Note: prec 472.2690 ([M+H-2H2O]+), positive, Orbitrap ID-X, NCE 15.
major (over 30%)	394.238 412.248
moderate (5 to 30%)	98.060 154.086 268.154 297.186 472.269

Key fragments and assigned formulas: 412.248 C25H34NO4+; 394.238 C25H32NO3+; 154.086 C8H12NO2+
Formula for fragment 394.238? C25H32NO3+
Assigned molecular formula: C27H41NO8
Note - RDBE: 8
What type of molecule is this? Lipids and lipid-like molecules > Fatty Acyls
In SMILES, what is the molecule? CC(=O)OC(C)C=CC(=O)NC1CC(C)C(CC=C(C)C=CC2OC(C)(O)CC3(CO3)C2O)OC1C
Organisms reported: Burkholderia thailandensis
